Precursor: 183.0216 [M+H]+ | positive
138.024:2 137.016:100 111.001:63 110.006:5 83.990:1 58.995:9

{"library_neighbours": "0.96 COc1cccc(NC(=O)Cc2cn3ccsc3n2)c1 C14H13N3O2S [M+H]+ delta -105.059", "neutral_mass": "182.0150", "formula": "C7H6N2O2S", "fragments": "137.016 C6H5N2S+", "smiles": "O=C([O-])Cc1c[n+]2ccsc2[nH]1", "instrument": "Orbitrap ID-X", "collision_energy": "60% (normalized)"}
